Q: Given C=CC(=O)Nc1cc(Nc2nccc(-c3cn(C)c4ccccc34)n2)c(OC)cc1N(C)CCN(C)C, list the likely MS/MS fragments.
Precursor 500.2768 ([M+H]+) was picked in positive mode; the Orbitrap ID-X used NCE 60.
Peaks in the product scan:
44.0494 <3> (C2H6N+)
70.0649 <5> (C4H8N+)
72.0806 <100> (C4H10N+)
